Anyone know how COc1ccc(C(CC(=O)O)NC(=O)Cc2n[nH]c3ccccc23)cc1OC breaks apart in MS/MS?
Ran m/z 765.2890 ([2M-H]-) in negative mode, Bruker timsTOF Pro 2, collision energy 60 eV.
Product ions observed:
> 30 % at m/z 174.068 [C9H8N3O-],224.093 [C11H14NO4-].
5–30 % at m/z 131.061 [C8H7N2-],157.040 [C9H5N2O-],207.065 [C11H11O4-],382.139 [C20H20N3O5-].
≤ 5 % at m/z 103.055 [C8H7-],133.067 [C9H9O-].
CCS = 262.9
